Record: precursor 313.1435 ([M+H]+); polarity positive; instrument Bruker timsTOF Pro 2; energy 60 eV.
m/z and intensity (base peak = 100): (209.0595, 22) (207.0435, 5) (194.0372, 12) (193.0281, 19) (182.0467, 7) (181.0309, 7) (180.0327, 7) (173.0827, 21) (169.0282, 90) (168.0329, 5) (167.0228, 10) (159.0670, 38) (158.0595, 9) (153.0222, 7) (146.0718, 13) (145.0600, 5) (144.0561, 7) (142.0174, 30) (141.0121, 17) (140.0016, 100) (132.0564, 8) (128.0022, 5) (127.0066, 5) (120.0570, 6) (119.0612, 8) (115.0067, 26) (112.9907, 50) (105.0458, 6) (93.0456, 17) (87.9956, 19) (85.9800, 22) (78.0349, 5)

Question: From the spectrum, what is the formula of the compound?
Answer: C14H21ClN4O2
Question: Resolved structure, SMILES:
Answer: COC1(C)CN(c2ncc(Cl)c(N3CC(C)(OC)C3)n2)C1
